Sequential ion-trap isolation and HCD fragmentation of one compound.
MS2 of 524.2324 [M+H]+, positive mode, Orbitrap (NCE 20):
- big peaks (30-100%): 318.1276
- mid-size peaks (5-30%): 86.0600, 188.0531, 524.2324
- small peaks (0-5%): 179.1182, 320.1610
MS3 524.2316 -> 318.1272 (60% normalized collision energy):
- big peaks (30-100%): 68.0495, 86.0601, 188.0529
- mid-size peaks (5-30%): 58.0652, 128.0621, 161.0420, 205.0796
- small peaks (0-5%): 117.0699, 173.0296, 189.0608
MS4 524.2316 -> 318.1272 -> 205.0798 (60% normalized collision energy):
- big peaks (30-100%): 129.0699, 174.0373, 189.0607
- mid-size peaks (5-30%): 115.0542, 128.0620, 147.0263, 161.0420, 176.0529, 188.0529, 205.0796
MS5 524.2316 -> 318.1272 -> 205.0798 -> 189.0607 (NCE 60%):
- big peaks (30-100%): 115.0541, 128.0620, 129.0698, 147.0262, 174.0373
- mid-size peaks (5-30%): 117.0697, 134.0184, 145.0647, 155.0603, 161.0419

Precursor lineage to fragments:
C27H34N5O4S+ -(C11H14N2O2)-> C16H20N3O2S+ -(C5H7NO2)-> C11H13N2S+ -(H2N)-> C11H11NS+
1. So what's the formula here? C27H33N5O4S
2. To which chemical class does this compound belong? Amino acids, peptides, and analogues
3. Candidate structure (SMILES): C(=O)(NC(C(=O)N1CC(O)CC1C(=O)NCc1ccc(-c2scnc2C)cc1)C(C)(C)C)C1(C#N)CC1
